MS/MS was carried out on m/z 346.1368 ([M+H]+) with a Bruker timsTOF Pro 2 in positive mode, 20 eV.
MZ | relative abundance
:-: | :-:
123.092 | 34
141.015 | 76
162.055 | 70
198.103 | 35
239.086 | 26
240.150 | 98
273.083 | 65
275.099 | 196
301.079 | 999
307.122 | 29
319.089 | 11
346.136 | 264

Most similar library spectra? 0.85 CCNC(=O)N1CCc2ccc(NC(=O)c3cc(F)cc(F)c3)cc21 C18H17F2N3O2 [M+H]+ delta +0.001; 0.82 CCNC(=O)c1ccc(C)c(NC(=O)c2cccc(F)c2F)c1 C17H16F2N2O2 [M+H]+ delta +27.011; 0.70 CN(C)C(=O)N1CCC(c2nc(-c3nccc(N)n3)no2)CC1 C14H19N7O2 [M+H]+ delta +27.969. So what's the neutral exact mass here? 345.1289. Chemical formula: C18H17F2N3O2. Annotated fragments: 301.079 C16H11F2N2O2+; 275.099 C15H13F2N2O+; 273.083 C15H11F2N2O+; 141.015 C7H3F2O+. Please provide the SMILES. CCNC(=O)N1CCc2ccc(NC(=O)c3ccc(F)c(F)c3)cc21. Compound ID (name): 6-(3,4-difluorobenzamido)-N-ethyl-2,3-dihydro-1H-indole-1-carboxamide.
